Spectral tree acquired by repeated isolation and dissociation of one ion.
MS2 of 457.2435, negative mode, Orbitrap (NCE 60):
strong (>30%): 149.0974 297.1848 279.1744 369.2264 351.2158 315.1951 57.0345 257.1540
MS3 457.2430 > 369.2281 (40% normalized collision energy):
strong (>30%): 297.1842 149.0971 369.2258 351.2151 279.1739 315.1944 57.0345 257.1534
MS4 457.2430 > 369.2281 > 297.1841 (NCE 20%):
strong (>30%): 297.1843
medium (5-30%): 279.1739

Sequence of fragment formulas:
C23H37O9- -(C3H4O3)-> C20H33O6- -(H8O4)-> C20H25O2-
ADDUCT: [M+HCOO]-
FORMULA: C22H36O7
SMILES: OC1(C)C2CCC3C(OC(C)=O)C2(CC(O)C2(O)C1CC(O)C2(C)C)CC3(C)O
NAME: Grayanotoxin i
